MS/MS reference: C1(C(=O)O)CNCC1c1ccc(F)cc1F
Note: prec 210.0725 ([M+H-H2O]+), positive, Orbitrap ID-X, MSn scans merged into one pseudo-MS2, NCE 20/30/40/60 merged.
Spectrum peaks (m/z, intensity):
55.0176/22 109.0445/9 115.0540/7 127.0351/77 133.0446/32 141.0508/7 151.0351/10 153.0382/11 153.0508/51 156.0616/17 163.0551/6 164.0430/21 165.0509/49 168.0618/20 180.0618/13 181.0458/32 182.0774/100 210.0723/73
